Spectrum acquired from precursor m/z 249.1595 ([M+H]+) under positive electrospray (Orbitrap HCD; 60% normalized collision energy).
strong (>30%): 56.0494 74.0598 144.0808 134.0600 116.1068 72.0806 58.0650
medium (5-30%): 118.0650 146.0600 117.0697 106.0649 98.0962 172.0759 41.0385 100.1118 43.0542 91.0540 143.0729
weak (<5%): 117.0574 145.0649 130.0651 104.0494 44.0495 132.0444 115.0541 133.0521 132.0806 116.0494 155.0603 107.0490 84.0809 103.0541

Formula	C14H20N2O2
Groups	alcohol, secondary amine, benzene ring, indole
Name	pindolol
Smiles	CC(C)NCC(O)COc1cccc2[nH]ccc12
